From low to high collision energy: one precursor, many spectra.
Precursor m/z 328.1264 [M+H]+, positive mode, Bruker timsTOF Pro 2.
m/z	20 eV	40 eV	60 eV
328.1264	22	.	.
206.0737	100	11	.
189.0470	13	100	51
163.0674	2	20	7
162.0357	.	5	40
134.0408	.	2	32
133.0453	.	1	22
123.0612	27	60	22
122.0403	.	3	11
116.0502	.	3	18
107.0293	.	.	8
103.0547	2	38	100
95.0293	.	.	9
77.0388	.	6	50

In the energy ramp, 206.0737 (C10H9FN3O+) starts as the base peak and 103.0547 (C8H7+) ends as it.
{"fragments": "206.0737 C10H9FN3O+, 189.0470 C10H6FN2O+, 122.0403 C7H5FN+, 103.0547 C8H7+, 77.0388 C6H5+", "formula": "C18H15F2N3O", "name": "3-(2-fluorophenyl)-N-[(1S)-1-(3-fluorophenyl)ethyl]-1H-pyrazole-4-carboxamide", "smiles": "CC(NC(=O)c1c[nH]nc1-c1ccccc1F)c1cccc(F)c1"}
